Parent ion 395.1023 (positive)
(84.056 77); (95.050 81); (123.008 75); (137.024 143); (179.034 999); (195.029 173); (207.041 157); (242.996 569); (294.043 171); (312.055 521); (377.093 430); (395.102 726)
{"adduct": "[M+H]+", "neutral_mass": "394.0947", "candidate_formulas": "C16H18N4O6S (+0.8 ppm), C14H26ClF2O4PS (+1.1 ppm), C11H25Cl2N4O5P (+2.7 ppm), C13H16F6N2O5 (-3.3 ppm); 190 CHNOPSFCl formulas within 10 ppm", "formula": "C16H18N4O6S", "fragments": "312.055 C13H14NO6S+; 242.996 C9H7O6S+; 179.034 C9H7O4+", "smiles": "Cn1cnnc1C1CCCN1S(=O)(=O)c1cc2c(c(C(=O)O)c1)OCCO2", "instrument": "Bruker timsTOF Pro 2", "collision_energy": "20/40/60 eV combined", "ccs": "183.4"}
